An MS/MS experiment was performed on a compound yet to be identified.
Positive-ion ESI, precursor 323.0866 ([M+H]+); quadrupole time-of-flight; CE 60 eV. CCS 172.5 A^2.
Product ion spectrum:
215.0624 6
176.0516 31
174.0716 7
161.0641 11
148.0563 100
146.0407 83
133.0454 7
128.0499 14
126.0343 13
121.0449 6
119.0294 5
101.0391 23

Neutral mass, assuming [M+H]+: 323.0866 - 1.0073 = 322.0793 Da.
Accurate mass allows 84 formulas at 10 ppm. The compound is C15H15FN2O3S (+1.8 ppm, 9 rings plus double bonds).
Diagnostic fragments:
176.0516 C10H7FNO+, loss of C5H9NO2S
148.0563 C9H7FN+, loss of C6H9NO3S
146.0407 C9H5FN+, loss of C6H11NO3S
128.0499 C9H6N+, loss of C6H10FNO3S
126.0343 C9H4N+, loss of C6H12FNO3S
Fragment-to-structure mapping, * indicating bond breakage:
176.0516 *C(=O)c1cnc2ccc(F)cc2c1
148.0563 *c1cnc2ccc(F)cc2c1
146.0407 *c1cnc2ccc(F)cc2c1
128.0499 *c1ccc2ncc(*)cc2c1
Structure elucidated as c1cc2ncc(C(=O)N3CCS(=O)(=O)C(C)C3)cc2cc1F; its formula is C15H15FN2O3S.
